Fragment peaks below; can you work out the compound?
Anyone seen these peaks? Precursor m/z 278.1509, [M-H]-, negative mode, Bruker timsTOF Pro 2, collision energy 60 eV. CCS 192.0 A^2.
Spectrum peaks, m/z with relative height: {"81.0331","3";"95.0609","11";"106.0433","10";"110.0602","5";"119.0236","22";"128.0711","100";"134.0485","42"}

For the [M-H]- case the neutral comes to 278.1509 + 1.0073 = 279.1582 Da.
11 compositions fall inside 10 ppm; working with C14H21N3O3 (-0.4 ppm; RDBE 6).
Taking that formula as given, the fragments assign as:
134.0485 C7H6N2O-, loss of C7H14NO2
128.0711 C6H10NO2-, loss of C8H10N2O
110.0602 C6H8NO-, loss of C8H12N2O2
95.0609 C5H7N2-, loss of C9H13NO3
81.0331 C5H5O-, loss of C9H15N3O2
Answer: C14H21N3O3, Cc1nn(C)c(C)c1CC(=O)N(CC(=O)O)CC1CC1
Remember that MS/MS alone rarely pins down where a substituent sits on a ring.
